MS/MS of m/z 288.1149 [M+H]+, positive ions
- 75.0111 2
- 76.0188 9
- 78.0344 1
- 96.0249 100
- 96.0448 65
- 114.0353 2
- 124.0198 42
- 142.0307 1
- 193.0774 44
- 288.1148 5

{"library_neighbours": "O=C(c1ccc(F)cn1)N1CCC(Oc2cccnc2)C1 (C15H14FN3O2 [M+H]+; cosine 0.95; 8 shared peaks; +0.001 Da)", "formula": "C15H14FN3O2", "fragments": "193.0774 C10H10FN2O+; 124.0198 C6H3FNO+; 96.0448 C5H6NO+; 96.0249 C5H3FN+", "smiles": "O=C(c1ccc(F)cn1)N1CCC(Oc2ccncc2)C1", "name": "5-fluoro-2-[(3R)-3-(pyridin-4-yloxy)pyrrolidine-1-carbonyl]pyridine", "instrument": "Bruker timsTOF Pro 2", "collision_energy": "stepped 20/40/60 eV", "ccs": "172.0"}
